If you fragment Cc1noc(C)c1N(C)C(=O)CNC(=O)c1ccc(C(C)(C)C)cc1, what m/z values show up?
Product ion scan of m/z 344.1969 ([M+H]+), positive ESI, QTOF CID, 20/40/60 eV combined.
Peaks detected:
strong (>30%): 161.0969 [C11H13O+]
medium (5-30%): 91.0548 105.0705 118.0783 [C9H10+] 146.0735 218.1180 [C13H16NO2+]
weak (<5%): 117.0706 [C9H9+] 127.0876 [C6H11N2O+] 133.1020 [C10H13+]
CCS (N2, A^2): 193.7
